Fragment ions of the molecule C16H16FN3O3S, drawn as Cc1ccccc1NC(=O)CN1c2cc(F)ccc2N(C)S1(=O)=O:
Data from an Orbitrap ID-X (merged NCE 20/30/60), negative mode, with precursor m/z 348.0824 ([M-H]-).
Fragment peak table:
106.066 [18]
122.028 [6]
135.036 [35]
149.051 [27]
151.067 [19]
185.989 [26]
201.013 [100]
348.082 [9]
